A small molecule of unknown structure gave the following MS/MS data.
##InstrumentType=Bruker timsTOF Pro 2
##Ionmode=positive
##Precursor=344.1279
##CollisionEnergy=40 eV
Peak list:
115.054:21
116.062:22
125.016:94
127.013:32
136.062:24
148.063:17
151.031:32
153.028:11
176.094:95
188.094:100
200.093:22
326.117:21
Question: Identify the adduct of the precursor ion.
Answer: [M+H]+
Question: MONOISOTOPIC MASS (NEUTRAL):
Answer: 343.1200
Question: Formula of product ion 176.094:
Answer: C8H10N5+
Question: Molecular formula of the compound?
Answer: C17H18ClN5O
Question: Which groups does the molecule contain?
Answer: alcohol; aniline nitrogen; benzene ring; imidazole; pyrimidine; aryl chloride
Question: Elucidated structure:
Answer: c1c(Cl)cccc1C(CO)CNc1ncnc2c1ncn2C1CC1
